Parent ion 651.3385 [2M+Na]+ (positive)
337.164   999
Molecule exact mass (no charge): 314.1743
Elemental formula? C17H22N4O2
Molecular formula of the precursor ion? C34H44N8NaO4+
Main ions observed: 337.164 C17H22N4NaO2+
Instrument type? Bruker timsTOF Pro 2
CE: stepped 20/40/60 eV
Collision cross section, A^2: 252.6
